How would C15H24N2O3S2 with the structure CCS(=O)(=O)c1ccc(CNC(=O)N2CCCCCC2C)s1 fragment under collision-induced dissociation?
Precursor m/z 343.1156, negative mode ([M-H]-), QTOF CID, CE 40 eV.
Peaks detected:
m/z 80.981 = 0.34 [C4HS-] / 92.981 = 0.03 [C5HS-] / 93.002 = 0.24 [C2H5O2S-] / 97.983 = 0.03 / 145.950 = 0.05 [C4H2O2S2-] / 174.990 = 1.00 [C6H7O2S2-] / 249.106 = 0.04 [C13H17N2OS-].
